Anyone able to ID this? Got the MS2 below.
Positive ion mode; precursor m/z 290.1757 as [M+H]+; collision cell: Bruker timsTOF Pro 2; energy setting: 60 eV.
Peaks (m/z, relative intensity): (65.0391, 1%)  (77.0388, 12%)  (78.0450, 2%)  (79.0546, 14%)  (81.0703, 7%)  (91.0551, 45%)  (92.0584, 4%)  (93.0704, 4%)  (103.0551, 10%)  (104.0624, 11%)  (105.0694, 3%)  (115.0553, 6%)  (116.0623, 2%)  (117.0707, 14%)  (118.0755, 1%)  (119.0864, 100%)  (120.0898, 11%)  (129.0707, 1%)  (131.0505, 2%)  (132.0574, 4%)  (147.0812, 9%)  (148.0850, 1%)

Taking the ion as [M+H]+, the neutral mass is 290.1757 - 1.0073 = 289.1684 Da.
Of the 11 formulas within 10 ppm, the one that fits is C17H23NO3 (+2.2 ppm, RDBE 7).
Product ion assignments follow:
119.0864 C9H11+, loss of C8H13NO3
117.0707 C9H9+, loss of C8H15NO3
91.0551 C7H7+, loss of C10H17NO3; benzyl/tropylium
79.0546 C6H7+, loss of C11H17NO3
77.0388 C6H5+, loss of C11H19NO3; phenyl
Annotated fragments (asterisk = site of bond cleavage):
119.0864 *Cc1cc(C)c(C)cc1*
117.0707 *Cc1cc(C)c(C)cc1*
Annotation: Cc1cc2c(cc1C)OC(C(=O)NCCC1CCCO1)C2, C17H23NO3
